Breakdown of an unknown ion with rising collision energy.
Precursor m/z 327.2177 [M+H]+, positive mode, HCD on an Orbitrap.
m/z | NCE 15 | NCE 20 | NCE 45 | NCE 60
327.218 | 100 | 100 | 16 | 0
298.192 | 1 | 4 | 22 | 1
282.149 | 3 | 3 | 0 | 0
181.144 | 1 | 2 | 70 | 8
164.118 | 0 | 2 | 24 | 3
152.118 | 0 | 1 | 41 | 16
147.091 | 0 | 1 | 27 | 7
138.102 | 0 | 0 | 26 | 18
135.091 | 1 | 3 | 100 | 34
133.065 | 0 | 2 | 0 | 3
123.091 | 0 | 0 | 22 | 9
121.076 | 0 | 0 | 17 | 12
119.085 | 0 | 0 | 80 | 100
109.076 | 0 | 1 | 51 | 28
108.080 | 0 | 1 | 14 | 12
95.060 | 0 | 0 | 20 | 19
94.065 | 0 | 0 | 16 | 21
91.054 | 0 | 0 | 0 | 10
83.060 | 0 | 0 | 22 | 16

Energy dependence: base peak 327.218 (C19H27N4O+) at low CE -> 119.085 (C9H11+) at high CE.
FRAGMENTS: 298.192 C18H24N3O+; 181.144 C9H17N4+; 164.118 C9H14N3+; 152.118 C8H14N3+; 147.091 C9H11N2+; 138.102 C7H12N3+; 135.091 C8H11N2+; 123.091 C7H11N2+
FORMULA: C19H26N4O
SMILES: CCc1cccc(CC(=O)NCC2CNCC2c2cncn2C)c1
